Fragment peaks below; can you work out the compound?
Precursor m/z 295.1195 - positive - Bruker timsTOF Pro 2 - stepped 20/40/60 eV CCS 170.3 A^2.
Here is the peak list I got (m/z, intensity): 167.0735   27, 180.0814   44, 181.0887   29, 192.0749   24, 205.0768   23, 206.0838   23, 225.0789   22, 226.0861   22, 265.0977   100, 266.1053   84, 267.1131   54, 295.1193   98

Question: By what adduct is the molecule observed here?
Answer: [M+H]+
Question: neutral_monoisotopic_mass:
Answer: 294.1117
Question: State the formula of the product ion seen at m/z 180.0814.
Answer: C13H10N+
Question: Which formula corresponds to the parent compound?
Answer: C16H14N4O2
Question: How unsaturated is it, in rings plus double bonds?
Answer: 12
Question: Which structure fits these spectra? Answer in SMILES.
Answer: Cc1c(C=Cc2cnnn2C)nc2ccccc2c1C(=O)O
